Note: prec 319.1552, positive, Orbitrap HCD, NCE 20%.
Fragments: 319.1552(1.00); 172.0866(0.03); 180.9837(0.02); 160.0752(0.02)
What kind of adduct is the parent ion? [M+H]+
What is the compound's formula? C19H18N4O
Enter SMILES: O=c1cccc2n1CC1CC2CN(c2cnc3ccccc3n2)C1
